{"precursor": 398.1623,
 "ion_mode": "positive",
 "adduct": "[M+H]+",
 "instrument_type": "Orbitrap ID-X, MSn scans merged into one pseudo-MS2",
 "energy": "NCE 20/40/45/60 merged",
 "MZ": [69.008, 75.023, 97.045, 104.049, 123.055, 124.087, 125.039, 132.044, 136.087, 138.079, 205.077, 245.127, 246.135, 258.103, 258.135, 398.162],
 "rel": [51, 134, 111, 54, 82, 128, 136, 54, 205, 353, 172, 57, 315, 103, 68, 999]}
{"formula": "C20H20FN5O3", "precursor_ion": "C20H21FN5O3+", "fragments": "246.135 C12H16N5O+; 136.087 C7H10N3+; 125.039 C7H6FO+; 124.087 C6H10N3+; 75.023 C6H3+", "smiles": "Cc1[nH]c(-n2nc(C3CC3)cc2NC(=O)COc2ccccc2F)nc(=O)c1C"}
